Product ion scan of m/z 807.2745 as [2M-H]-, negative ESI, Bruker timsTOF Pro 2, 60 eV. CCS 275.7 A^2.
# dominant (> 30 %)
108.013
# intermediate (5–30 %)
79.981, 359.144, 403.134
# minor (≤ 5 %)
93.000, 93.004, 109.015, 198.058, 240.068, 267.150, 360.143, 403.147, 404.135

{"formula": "C20H24N2O5S", "precursor_ion": "C40H47N4O10S2-", "fragments": "403.134 C20H23N2O5S-; 359.144 C19H23N2O3S-; 198.058 C9H12NO2S-; 108.013 C2H6NO2S-; 79.981 H2NO2S-", "smiles": "CCS(=O)(=O)NCc1ccc(C(=O)N(CC(=O)O)Cc2ccc(C)cc2)cc1", "name": "2-{1-[4-(ethanesulfonamidomethyl)phenyl]-N-[(4-methylphenyl)methyl]formamido}acetic acid"}
